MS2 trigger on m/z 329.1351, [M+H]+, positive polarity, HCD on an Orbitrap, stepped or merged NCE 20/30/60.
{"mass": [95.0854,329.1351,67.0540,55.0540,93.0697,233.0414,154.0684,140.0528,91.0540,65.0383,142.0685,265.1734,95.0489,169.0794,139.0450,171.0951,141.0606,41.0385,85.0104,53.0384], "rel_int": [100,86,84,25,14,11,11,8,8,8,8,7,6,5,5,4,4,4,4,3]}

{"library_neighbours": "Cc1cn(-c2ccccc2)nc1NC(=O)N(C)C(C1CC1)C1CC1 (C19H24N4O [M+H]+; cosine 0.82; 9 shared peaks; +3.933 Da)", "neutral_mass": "328.1279", "formula": "C15H24N2O2S2", "smiles": "CC(C)c1nc(CCNS(=O)(=O)CC2CC3(CC3)C2)cs1"}
